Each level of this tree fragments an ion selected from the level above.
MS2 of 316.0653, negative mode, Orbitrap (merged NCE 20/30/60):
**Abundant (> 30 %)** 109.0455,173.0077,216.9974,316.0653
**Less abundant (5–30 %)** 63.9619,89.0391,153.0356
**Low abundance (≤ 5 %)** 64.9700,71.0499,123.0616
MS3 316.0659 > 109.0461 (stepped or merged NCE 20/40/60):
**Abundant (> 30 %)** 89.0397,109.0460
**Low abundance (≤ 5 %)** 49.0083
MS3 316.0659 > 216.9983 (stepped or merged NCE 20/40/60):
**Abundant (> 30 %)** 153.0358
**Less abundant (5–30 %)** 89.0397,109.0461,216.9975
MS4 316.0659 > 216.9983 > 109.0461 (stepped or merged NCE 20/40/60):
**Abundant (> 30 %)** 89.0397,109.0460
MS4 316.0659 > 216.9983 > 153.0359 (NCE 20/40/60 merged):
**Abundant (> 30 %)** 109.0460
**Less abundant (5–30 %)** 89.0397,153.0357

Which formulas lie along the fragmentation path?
C13H15FNO5S- -(C6H9NO5S)-> C7H6F-
C13H15FNO5S- -(C5H9NO)-> C8H6FO4S- -(CO4S)-> C7H6F-
C13H15FNO5S- -(C5H9NO)-> C8H6FO4S- -(O2S)-> C8H6FO2-
PRECURSOR_TYPE: [M-H]-. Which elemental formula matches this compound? C13H16FNO5S. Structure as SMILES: CCC1(O)CN(S(=O)(=O)c2cc(C(=O)O)cc(F)c2C)C1. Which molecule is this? 3-[(3-ethyl-3-hydroxyazetidin-1-yl)sulfonyl]-5-fluoro-4-methylbenzoic acid.
